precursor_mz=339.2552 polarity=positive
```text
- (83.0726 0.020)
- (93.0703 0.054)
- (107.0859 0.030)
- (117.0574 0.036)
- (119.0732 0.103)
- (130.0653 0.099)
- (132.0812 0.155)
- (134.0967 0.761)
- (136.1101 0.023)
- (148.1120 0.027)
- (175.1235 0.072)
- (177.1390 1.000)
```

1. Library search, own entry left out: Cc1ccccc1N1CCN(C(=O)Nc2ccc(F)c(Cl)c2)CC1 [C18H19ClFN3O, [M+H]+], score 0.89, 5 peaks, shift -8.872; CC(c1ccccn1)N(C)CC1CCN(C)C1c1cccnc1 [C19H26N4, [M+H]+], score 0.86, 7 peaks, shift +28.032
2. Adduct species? [M+H]+
3. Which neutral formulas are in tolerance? C21H30N4 (+2.6 ppm), C17H35FO5 (+3.2 ppm), C16H36FN2O2P (-5.7 ppm); 15 CHNOPSFCl formulas within 10 ppm
4. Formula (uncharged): C21H30N4
5. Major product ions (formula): 177.1390 C11H17N2+; 175.1235 C11H15N2+; 134.0967 C9H12N+; 132.0812 C9H10N+; 130.0653 C9H8N+; 119.0732 C8H9N+; 117.0574 C8H7N+
6. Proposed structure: CC(C)c1cccc(CN(C)CC2CCN(C)C2c2cccnc2)n1
7. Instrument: Bruker timsTOF Pro 2
8. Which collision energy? 40 eV
9. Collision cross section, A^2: 182.2
